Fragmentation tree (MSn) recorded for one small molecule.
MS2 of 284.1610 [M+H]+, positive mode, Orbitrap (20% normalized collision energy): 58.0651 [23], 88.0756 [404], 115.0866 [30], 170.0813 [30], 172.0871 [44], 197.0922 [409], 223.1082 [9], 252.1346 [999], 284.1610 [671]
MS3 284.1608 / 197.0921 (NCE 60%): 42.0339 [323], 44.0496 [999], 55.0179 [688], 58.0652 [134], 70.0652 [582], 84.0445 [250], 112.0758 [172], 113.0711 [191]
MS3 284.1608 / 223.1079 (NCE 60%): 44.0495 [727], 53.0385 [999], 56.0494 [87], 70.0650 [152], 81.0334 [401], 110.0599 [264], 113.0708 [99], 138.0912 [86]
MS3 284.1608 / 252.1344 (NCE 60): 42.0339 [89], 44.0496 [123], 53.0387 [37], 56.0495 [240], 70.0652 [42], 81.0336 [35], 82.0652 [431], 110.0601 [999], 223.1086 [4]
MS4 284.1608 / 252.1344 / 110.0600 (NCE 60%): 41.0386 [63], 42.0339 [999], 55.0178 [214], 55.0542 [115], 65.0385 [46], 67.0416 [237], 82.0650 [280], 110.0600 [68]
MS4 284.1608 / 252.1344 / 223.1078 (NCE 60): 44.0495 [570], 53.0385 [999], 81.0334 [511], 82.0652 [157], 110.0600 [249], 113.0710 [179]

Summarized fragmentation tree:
C13H22N3O4+, minus C4H9NO gives C9H13N2O3+
C13H22N3O4+, minus C2H7NO gives C11H15N2O3+
C13H22N3O4+, minus CH4O gives C12H18N3O3+, minus C6H10N2O2 gives C6H8NO+
C13H22N3O4+, minus CH4O gives C12H18N3O3+, minus CH3N gives C11H15N2O3+
Formula: C13H21N3O4
Smiles: COCCN1CC(C(=O)N2CCCNC(=O)C2)CC1=O
